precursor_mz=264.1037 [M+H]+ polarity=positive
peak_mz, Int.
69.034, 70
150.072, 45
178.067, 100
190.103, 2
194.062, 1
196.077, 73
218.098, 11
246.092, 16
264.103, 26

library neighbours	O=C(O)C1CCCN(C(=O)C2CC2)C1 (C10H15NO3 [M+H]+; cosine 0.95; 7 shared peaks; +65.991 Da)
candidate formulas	C6H16ClF2N5O2 (+1.4 ppm), C11H15F2NO4 (-1.9 ppm), C14H14FNO3 (+2.5 ppm), C7H11F2N7O2 (+8.3 ppm); 19 CHNOPSFCl formulas within 10 ppm
formula	C14H14FNO3
fragments	196.077 C10H11FNO2+; 178.067 C10H9FNO+; 69.034 C4H5O+
rdbe	8
smiles	O=C(O)C1Cc2cc(F)ccc2N(C(=O)C2CC2)C1
instrument	Bruker timsTOF Pro 2
collision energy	20 eV
ccs	153.7
